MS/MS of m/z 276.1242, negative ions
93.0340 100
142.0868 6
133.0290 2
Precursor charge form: [M-H]-. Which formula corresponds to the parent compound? C15H19NO4. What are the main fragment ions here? 142.0868 C7H12NO2-; 93.0340 C6H5O-. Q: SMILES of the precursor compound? C1(C(=O)O)C(C)CCCN1C(=O)COc1ccccc1. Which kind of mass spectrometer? Orbitrap ID-X. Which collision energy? NCE 60.
